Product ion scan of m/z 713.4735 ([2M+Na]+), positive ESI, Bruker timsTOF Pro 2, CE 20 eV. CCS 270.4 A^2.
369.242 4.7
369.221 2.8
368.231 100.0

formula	C20H31N3O2
fragments	368.231 C20H31N3NaO2+
